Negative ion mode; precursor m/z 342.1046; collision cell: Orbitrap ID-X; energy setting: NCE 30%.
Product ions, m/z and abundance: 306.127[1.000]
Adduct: [M+Cl]-
Precursor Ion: C15H21ClN3O2S-
Neutral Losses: ClH (hydrogen chloride) to 306.127
Formula: C15H21N3O2S
Smiles: [nH]1cc(-c2csc(C)n2)cc1C(=O)NC(C)(C)C(C)(C)O
